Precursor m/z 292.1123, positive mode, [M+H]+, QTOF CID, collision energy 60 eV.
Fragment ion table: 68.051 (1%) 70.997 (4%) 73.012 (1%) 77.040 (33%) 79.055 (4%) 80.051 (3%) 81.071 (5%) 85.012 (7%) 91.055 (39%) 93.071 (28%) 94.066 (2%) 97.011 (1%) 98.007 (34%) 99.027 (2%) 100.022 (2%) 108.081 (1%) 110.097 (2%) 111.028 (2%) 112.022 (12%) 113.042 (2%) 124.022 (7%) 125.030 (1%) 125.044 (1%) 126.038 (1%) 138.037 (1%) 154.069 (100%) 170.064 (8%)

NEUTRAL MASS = 291.1041
FRAGMENTS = 170.064 C8H12NOS+, 154.069 C8H12NS+, 124.022 C6H6NS+, 112.022 C5H6NS+, 98.007 C4H4NS+
FORMULA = C14H17N3O2S
SMILES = O=c1sc2c(n1Cc1nc(C3CC3)no1)CCCCC2
